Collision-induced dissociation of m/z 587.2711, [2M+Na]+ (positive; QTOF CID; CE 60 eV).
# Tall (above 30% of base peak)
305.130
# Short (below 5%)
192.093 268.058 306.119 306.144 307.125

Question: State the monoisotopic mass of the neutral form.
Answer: 282.1402
Question: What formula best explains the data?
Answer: C14H22N2O2S
Question: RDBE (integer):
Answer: 5
